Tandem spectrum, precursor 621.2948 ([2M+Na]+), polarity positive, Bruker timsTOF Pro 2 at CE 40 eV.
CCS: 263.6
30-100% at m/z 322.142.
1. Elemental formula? C18H21NO3
2. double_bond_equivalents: 9
